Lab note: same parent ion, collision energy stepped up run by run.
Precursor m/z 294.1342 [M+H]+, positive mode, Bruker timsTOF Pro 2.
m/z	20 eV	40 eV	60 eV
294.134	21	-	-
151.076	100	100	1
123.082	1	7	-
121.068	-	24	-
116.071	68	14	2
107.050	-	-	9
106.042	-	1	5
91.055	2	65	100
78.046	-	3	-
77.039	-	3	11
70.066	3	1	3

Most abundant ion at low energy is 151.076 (C9H11O2+); at high energy it is 91.055 (C7H7+).
{"fragments": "151.076 C9H11O2+, 121.068 C8H9O+, 116.071 C5H10NO2+, 91.055 C7H7+, 77.039 C6H5+", "formula": "C15H19NO5", "smiles": "COc1cccc(OC)c1CC(=O)N1CCCC1C(=O)O"}
